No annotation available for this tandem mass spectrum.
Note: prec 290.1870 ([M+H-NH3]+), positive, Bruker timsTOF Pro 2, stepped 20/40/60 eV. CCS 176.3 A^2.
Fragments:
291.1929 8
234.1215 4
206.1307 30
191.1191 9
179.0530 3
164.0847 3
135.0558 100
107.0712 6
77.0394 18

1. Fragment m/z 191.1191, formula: C11H15N2O+
2. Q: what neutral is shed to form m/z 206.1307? C5H8O
3. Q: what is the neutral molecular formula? C16H26N4O2
4. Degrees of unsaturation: 6
5. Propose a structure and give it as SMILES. CC(C)N(CC(N)=O)C(=O)c1cc(C2CC2)n(C(C)(C)C)n1
